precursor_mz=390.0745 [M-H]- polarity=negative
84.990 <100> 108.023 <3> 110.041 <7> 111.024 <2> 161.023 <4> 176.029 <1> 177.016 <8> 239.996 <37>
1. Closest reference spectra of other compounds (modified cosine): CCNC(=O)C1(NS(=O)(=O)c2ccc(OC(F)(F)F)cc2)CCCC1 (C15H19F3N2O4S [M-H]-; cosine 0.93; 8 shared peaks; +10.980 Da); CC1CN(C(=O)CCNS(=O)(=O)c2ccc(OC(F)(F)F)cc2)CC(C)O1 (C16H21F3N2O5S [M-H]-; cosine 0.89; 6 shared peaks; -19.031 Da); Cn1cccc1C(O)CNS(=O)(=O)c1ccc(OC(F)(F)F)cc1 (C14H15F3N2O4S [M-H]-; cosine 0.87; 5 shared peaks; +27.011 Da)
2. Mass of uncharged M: 391.0814
3. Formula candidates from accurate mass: C15H16F3N3O4S (+1.1 ppm), C11H15F2N9OS2 (+2.2 ppm), C14H19Cl2F4N3O (-6.0 ppm), C13H20ClF2NO8 (-7.1 ppm); 170 CHNOPSFCl formulas within 10 ppm
4. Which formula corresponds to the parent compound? C15H16F3N3O4S
5. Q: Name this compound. 1-methyl-N-{2-[4-(trifluoromethoxy)benzenesulfonamido]ethyl}-1H-pyrrole-2-carboxamide
6. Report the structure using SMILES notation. Cn1cccc1C(=O)NCCNS(=O)(=O)c1ccc(OC(F)(F)F)cc1
7. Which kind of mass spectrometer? Bruker timsTOF Pro 2
8. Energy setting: 60 eV
9. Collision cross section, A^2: 183.2
